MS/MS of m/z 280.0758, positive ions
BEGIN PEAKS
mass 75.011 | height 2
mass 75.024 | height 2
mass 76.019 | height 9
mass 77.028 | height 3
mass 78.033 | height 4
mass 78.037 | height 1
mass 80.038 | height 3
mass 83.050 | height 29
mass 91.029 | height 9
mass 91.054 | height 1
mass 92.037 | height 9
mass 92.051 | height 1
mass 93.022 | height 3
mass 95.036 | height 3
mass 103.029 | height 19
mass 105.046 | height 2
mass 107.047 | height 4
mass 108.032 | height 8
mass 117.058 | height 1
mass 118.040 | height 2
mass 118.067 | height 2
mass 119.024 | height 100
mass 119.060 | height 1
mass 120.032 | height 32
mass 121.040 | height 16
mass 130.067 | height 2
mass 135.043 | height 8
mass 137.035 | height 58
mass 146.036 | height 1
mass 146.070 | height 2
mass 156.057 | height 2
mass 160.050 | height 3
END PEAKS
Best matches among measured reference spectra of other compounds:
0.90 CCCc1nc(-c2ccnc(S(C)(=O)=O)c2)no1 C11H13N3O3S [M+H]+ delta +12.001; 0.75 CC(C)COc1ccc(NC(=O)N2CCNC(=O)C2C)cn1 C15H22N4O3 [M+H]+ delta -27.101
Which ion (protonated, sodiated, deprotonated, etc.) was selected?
[M+H]+
exact_mass_neutral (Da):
279.0678
Neutral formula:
C12H13N3O3S
Canonical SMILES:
CC1CC1c1nc(-c2ccnc(S(C)(=O)=O)c2)no1
Which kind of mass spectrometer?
Bruker timsTOF Pro 2
Energy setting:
60 eV
CCS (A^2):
165.6
